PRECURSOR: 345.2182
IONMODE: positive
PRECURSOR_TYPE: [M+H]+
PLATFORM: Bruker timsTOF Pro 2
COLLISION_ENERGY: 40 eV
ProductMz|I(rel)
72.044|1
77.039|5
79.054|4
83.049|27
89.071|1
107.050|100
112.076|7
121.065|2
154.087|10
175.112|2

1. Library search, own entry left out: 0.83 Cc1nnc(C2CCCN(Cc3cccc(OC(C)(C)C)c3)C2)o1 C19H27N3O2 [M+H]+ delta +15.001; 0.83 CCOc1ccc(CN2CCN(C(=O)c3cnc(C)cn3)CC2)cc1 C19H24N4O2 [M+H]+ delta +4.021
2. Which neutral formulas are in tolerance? C18H33O4P (-2.1 ppm), C20H28N2O3 (+2.7 ppm), C14H30F2N2O5 (-3.9 ppm), C14H29N6O2P (+5.7 ppm); 27 CHNOPSFCl formulas within 10 ppm
3. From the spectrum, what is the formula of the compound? C20H28N2O3
4. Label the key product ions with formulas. 154.087 C8H12NO2+, 112.076 C6H10NO+, 107.050 C7H7O+, 83.049 C5H7O+, 79.054 C6H7+, 77.039 C6H5+
5. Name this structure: N-{[2-(cyclopentyloxy)phenyl]methyl}-3-[(2-methylcyclopropyl)formamido]propanamide
6. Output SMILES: C1(C)CC1C(=O)NCCC(=O)NCc1ccccc1OC1CCCC1
